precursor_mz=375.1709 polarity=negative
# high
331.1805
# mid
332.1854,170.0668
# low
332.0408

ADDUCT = [M-H]-
CANDIDATE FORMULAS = C15H25F5N2O3 (-0.9 ppm), C23H24N2O3 (-1.4 ppm), C18H24N4O5 (+9.3 ppm); 81 CHNOPSFCl formulas within 10 ppm
FORMULA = C23H24N2O3
FRAGMENTS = 331.1805 C22H23N2O-
SMILES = O=C(O)C1(c2ccccc2)CCN(C(=O)Cc2c[nH]c3cccc(C)c23)CC1
INSTRUMENT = Bruker timsTOF Pro 2
COLLISION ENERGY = 20 eV
CCS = 200.9
